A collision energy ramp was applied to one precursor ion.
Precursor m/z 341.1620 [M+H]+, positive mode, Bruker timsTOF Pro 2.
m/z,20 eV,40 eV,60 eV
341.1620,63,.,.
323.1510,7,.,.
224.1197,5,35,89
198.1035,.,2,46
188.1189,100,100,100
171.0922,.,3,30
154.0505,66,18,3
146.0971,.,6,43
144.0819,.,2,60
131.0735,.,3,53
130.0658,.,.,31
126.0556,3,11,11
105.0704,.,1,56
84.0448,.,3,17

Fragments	224.1197 C14H14N3+; 198.1035 C12H12N3+; 188.1189 C11H14N3+; 171.0922 C11H11N2+; 154.0505 C7H8NO3+; 126.0556 C6H8NO2+; 105.0704 C8H9+; 84.0448 C4H6NO+
Formula	C18H20N4O3
Smiles	Cc1cc(C)cc(-c2cc(NC(=O)CCN3C(=O)CCC3=O)[nH]n2)c1
Name	N-[3-(3,5-dimethylphenyl)-1H-pyrazol-5-yl]-3-(2,5-dioxopyrrolidin-1-yl)propanamide
